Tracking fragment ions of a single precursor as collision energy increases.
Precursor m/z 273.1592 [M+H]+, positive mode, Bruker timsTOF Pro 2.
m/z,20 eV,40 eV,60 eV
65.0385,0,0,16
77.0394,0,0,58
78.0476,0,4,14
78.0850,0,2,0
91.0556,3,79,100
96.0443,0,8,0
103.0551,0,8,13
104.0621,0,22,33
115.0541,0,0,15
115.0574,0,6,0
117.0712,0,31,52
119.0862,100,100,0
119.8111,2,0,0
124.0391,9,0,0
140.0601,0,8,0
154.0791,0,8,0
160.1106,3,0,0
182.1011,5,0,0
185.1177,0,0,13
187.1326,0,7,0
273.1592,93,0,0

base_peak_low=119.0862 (C9H11+); base_peak_high=91.0556 (C7H7+)
Main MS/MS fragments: 119.0862 C9H11+, 117.0712 C9H9+, 115.0541 C9H7+, 104.0621 C8H8+, 103.0551 C8H7+, 91.0556 C7H7+, 78.0476 C6H6+, 77.0394 C6H5+. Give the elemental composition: C16H20N2O2. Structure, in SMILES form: CCc1ncoc1C(=O)N(C)CCc1ccccc1C.
